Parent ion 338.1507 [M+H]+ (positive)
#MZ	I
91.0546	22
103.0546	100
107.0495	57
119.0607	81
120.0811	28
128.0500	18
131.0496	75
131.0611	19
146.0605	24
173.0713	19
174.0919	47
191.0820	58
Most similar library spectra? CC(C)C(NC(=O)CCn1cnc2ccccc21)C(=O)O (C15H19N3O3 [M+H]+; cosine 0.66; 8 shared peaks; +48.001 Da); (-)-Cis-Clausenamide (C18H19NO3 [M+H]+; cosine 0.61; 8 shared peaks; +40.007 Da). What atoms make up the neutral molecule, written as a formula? C19H19N3O3. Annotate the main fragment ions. 131.0496 C9H7O+, 119.0607 C7H7N2+, 103.0546 C8H7+. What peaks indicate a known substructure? 120.0811 = phenylalanine immonium, 91.0546 = benzyl/tropylium. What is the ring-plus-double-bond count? 12. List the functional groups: carboxylic acid; amide; benzene ring; imidazole. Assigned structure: O=C(CCn1cnc2ccccc21)NC(Cc1ccccc1)C(=O)O. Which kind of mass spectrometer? Bruker timsTOF Pro 2. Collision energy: 40 eV. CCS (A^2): 177.0.
